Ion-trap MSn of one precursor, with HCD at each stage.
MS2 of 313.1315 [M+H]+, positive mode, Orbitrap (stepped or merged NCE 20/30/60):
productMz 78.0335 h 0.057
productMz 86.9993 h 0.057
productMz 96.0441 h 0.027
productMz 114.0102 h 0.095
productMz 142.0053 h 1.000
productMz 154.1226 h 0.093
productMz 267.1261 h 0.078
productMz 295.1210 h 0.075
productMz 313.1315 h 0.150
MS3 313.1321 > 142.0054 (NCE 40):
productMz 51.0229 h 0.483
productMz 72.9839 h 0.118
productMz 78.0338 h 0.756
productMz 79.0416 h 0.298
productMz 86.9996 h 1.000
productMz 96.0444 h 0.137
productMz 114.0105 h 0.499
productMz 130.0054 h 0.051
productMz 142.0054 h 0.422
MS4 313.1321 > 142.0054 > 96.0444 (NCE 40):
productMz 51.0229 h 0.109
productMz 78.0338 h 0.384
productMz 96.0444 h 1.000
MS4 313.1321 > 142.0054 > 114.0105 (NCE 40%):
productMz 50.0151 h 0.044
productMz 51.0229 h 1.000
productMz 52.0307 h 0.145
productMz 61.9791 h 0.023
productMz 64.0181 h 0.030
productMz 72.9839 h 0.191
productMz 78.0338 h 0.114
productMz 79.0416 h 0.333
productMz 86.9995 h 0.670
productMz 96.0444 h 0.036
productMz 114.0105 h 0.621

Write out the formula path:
C15H22ClN2O3+ -(C9H17NO2)-> C6H5ClNO+ -(CO)-> C5H5ClN+
Q: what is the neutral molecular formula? C15H21ClN2O3
Putative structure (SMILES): Cn1cc(Cl)cc1C(=O)N1CCCC(C(C)(C)C(=O)O)C1
